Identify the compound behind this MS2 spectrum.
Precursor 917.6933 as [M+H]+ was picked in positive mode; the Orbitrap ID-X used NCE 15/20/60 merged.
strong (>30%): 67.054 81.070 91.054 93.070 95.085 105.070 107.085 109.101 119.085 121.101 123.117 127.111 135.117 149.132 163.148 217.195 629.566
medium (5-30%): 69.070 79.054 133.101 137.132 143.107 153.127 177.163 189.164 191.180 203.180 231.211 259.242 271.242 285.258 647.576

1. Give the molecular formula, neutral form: C51H96O13
2. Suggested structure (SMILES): C(CC=C(C)CCC(O)C(C)(O)CCCC(C)(O)CCCC(C)(O)CCCC(C)(O)CCCC(C)(O)CCCC(C)(O)CCC=C(C)C)C(C)=CCOC1OC(CO)C(O)C(O)C1O
